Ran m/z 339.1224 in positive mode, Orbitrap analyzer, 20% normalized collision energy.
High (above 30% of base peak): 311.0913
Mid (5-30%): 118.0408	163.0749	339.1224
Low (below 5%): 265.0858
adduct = [M+H]+
formula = C20H18O5
rdbe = 12
smiles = CCOC(=O)c1ccc(COc2ccc3c(C)cc(=O)oc3c2)cc1
name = ethyl 4-{[(4-methyl-2-oxo-2H-chromen-7-yl)oxy]methyl}benzoate
